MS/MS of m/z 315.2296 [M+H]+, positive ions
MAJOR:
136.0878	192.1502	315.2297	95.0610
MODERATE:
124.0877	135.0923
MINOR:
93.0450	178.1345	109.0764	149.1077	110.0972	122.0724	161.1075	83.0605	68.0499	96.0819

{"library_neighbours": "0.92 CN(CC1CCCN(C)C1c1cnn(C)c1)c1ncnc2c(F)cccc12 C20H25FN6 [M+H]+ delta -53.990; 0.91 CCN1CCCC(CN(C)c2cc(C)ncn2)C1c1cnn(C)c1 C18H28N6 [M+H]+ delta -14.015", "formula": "C17H26N6", "fragments": "192.1502 C11H18N3+; 136.0878 C7H10N3+; 135.0923 C8H11N2+; 124.0877 C6H10N3+; 95.0610 C5H7N2+", "groups": "tertiary amine, piperidine, pyrazole, pyrimidine", "smiles": "n1cnc(C)cc1N(C)CC1CCCN(C)C1c1cnn(C)c1", "instrument": "Bruker timsTOF Pro 2", "collision_energy": "20/40/60 eV combined", "ccs": "175.3"}
